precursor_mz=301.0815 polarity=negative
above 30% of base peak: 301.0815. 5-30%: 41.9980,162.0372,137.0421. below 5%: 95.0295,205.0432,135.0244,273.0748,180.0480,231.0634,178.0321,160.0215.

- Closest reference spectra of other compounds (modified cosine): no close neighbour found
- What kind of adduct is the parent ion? [M-H]-
- Which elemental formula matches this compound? C16H15FN2OS
- Can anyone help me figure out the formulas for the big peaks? 205.0432 C10H9N2OS-, 162.0372 C9H8NS-, 137.0421 C8H9S-, 95.0295 C6H4F-, 41.9980 CNO-
- Degrees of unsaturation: 10
- Structure, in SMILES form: O=C(NN=Cc1cccc(F)c1)c1csc2c1CCCC2
- Which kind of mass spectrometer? Orbitrap ID-X
- Collision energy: merged NCE 20/45/60
